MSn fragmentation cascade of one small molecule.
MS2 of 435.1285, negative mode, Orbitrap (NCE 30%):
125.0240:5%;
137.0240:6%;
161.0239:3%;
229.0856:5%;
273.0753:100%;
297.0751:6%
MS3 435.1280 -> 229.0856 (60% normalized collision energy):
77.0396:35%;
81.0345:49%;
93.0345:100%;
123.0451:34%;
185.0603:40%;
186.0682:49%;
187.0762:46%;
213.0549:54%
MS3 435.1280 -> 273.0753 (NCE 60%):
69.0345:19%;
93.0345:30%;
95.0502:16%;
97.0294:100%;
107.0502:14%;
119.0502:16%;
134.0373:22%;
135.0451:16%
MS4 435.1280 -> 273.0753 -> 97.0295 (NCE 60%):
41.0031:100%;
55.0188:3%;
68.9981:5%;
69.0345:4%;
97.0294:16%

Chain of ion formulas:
C21H23O10- -(C7H10O7)-> C14H13O3-
C21H23O10- -(C6H10O5)-> C15H13O5- -(C10H8O3)-> C5H5O2-
1. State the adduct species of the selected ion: [M-H]-
2. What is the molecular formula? C21H24O10
3. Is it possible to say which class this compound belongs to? Flavonoid glycosides
4. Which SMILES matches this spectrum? OCC1OC(Oc2cc(O)c3c(c2)OC(c2ccc(O)cc2)C(O)C3)C(O)C(O)C1O
5. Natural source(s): Wisteria floribunda
